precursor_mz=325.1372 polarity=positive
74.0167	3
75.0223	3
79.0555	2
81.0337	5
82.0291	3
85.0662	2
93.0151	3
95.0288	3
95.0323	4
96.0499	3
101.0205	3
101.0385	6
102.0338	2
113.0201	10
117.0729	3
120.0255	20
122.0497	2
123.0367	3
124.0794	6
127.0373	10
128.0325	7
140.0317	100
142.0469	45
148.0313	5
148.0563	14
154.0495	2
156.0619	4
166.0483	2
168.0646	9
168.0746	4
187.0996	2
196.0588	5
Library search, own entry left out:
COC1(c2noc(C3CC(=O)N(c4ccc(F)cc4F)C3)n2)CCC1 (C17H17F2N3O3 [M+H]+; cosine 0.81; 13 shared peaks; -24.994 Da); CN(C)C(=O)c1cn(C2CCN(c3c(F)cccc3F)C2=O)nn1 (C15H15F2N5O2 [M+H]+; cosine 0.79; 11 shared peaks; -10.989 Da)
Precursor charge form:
[M+H]+
Possible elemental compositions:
C17H22FO3P (+2.7 ppm), C16H18F2N2O3 (+4.2 ppm), C13H22F2N2O3S (-6.2 ppm), C21H18F2O (-8.2 ppm), C13H20ClF3N4 (-9.1 ppm); 50 CHNOPSFCl formulas within 10 ppm
Molecular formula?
C16H18F2N2O3
Formula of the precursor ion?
C16H19F2N2O3+
Which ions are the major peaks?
196.0588 C10H8F2NO+, 168.0646 C8H10NO3+, 156.0619 C8H8F2N+, 142.0469 C7H6F2N+, 140.0317 C7H4F2N+, 127.0373 C6H7O3+, 113.0201 C6H3F2+, 81.0337 C5H5O+
Double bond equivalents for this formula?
8
Structure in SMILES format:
COCC1(C(=O)NC2CCN(c3c(F)cccc3F)C2=O)CC1
Library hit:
N-[1-(2,6-difluorophenyl)-2-oxopyrrolidin-3-yl]-1-(methoxymethyl)cyclopropane-1-carboxamide
MS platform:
Bruker timsTOF Pro 2
Energy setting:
60 eV
Collision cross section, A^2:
171.1
